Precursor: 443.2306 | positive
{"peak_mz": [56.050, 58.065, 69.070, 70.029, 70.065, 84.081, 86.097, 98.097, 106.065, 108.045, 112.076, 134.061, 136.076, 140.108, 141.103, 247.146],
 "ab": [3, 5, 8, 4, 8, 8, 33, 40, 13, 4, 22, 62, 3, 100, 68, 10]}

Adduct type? [M+H]+. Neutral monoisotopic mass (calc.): 442.2216. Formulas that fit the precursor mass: C21H35N2O6P (+0.1 ppm), C23H31ClN6O (-3.3 ppm), C16H30F4N8S (-3.9 ppm), C23H30N4O5 (+3.9 ppm), C25H34ClF3O (-3.9 ppm); 63 CHNOPSFCl formulas within 5 ppm. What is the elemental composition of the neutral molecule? C23H30N4O5. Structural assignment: N1(C(=O)C2CN(C(=O)CN3C(=O)NC(CC)(CC)C3=O)c3ccccc3O2)CCCCC1. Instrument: Orbitrap ID-X. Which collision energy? NCE 60%.
